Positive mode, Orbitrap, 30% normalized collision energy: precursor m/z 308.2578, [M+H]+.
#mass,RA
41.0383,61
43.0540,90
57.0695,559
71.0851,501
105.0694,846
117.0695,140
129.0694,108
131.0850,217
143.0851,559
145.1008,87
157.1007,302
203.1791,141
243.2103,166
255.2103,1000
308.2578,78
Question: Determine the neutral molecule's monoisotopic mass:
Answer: 307.2511
Question: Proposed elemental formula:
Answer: C19H33NO2
Question: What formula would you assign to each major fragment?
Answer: 255.2103 C19H27+, 243.2103 C18H27+, 157.1007 C12H13+, 143.0851 C11H11+, 131.0850 C10H11+, 105.0694 C8H9+, 71.0851 C5H11+, 57.0695 C4H9+
Question: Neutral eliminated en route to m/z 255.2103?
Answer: H7NO2
Question: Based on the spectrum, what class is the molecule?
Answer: Organic nitrogen compounds > Organonitrogen compounds > Amines
Question: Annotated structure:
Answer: CCCCCCCCc1ccc(CCC(N)(CO)CO)cc1
Question: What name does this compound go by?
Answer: Fingolimod
